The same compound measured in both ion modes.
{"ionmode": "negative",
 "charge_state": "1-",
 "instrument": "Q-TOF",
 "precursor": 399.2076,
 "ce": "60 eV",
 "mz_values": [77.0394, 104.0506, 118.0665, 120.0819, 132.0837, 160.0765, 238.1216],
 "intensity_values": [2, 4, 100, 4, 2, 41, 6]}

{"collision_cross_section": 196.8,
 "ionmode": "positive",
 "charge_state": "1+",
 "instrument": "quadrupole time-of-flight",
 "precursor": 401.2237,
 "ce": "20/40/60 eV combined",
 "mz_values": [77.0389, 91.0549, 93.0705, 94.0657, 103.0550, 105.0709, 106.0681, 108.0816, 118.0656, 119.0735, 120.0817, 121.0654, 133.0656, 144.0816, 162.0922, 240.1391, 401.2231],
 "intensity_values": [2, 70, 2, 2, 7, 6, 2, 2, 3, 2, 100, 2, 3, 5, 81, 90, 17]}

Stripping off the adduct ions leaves 400.2149 from 399.2076 as [M-H]-; 400.2164 from 401.2237 as [M+H]+.
1. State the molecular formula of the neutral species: C26H28N2O2
2. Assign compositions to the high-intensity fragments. from the [M+H]+ precursor, 240.1391 C16H18NO+, 162.0922 C10H12NO+, 120.0817 C8H10N+, 103.0550 C8H7+, 91.0549 C7H7+
3. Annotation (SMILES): CC(=O)Nc1cccc(C(C)N(Cc2ccccc2)C(=O)CCc2ccccc2)c1
